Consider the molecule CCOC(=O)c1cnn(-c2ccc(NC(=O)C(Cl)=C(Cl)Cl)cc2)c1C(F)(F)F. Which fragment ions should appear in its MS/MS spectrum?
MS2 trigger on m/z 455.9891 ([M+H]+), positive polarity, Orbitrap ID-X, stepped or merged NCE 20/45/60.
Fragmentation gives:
MZ,Relative intensity
65.0384,0.03
70.0285,0.03
82.9447,0.12
156.9010,1.00
189.0461,0.03
229.0587,0.03
347.9930,0.04
455.9906,0.15
